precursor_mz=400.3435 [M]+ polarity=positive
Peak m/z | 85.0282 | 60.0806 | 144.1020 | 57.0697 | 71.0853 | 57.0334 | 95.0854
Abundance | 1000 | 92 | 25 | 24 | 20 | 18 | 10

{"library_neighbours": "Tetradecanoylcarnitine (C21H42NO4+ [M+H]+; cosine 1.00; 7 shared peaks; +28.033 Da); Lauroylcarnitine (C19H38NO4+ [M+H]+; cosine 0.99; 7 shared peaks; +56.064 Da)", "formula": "C23H46NO4+", "diagnostic_ions": "85.0282 = acylcarnitine marker; 60.0806 = protonated trimethylamine; 57.0697 = butyl cation", "np_class": "Fatty acids > Fatty esters > Fatty acyl carnitines", "smiles": "CCCCCCCCCCCCCCCC(=O)OC(CC(=O)O)C[N+](C)(C)C", "name": "Palmitoylcarnitine", "instrument": "Orbitrap ID-X", "collision_energy": "NCE 45"}
